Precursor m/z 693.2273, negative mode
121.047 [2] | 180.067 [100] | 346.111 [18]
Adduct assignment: [2M-H]-. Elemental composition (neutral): C18H18FNO5. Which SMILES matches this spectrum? c1c(OC)cc(OC)cc1C(=O)NC(CC(=O)O)c1ccc(F)cc1. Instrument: Bruker timsTOF Pro 2. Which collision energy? 60 eV. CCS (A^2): 251.3.
